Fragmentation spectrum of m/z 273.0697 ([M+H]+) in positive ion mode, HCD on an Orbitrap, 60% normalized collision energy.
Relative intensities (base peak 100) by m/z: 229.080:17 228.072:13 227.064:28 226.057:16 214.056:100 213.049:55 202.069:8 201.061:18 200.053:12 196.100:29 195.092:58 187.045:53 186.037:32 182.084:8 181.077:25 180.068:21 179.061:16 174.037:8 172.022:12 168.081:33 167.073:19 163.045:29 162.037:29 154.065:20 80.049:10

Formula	C14H12N2O2S
Precursor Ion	C14H13N2O2S+
Smiles	Cc1cc(C)c2c(-n3cccc3)c(C(=O)O)sc2n1
